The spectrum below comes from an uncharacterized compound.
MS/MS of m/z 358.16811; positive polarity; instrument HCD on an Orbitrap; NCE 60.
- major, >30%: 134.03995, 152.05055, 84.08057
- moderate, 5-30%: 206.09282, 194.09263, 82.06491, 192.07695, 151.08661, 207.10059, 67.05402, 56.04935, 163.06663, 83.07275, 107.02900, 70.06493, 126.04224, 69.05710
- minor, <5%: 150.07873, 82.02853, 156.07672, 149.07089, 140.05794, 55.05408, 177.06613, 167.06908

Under [M+H]+, neutral M equals 358.16811 - 1.0073 = 357.1608 Da.
Formula: C18H20FN5O2, +2.0 ppm, RDBE 11 (one of 26 candidates at 5 ppm).
Explained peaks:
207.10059 C10H13N3O2+, loss of C8H8FN2
206.09282 C10H12N3O2+, loss of C8H9FN2
194.09263 C9H12N3O2+, loss of C9H9FN2
192.07695 C9H10N3O2+, loss of C9H11FN2
134.03995 C8H5FN+, loss of C10H16N4O2
84.08057 C5H10N+, loss of C13H11FN4O2; tetrahydropyridinium (piperidine type)
82.06491 C5H8N+, loss of C13H13FN4O2
67.05402 C5H7+, loss of C13H14FN5O2
56.04935 C3H6N+, loss of C15H15FN4O2
Answer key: Trelagliptin (C18H20FN5O2); SMILES Cn1c(=O)cc(N2CCCC(N)C2)n(Cc2cc(F)ccc2C#N)c1=O
Assigned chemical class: Benzonitriles
